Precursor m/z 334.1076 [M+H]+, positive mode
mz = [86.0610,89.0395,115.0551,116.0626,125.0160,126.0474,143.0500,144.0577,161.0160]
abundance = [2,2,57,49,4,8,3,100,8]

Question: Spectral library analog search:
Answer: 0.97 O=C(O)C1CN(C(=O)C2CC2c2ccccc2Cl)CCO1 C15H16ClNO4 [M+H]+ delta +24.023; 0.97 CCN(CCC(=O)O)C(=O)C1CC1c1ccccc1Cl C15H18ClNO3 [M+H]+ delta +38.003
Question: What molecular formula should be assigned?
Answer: C15H16ClN5O2
Question: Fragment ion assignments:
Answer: 161.0160 C10H6Cl+, 126.0474 C10H6+, 125.0160 C7H6Cl+, 116.0626 C9H8+, 115.0551 C9H7+
Question: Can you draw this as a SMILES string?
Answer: O=C(C1CC1c1ccccc1Cl)N1CCOCC1c1nnn[nH]1
Question: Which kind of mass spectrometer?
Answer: Bruker timsTOF Pro 2
Question: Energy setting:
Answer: 60 eV
Question: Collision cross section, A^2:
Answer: 173.9
